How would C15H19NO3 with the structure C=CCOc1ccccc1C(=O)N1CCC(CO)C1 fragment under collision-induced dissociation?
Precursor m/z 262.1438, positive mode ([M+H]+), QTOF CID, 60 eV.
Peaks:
"peak_mz","norm. int.","Annotation"
"77.039","52","C6H5+"
"79.055","14","C6H7+"
"82.066","12","C5H8N+"
"91.055","13","C7H7+"
"93.034","28","C6H5O+"
"103.055","17","C8H7+"
"115.055","17","C9H7+"
"121.029","100","C7H5O2+"
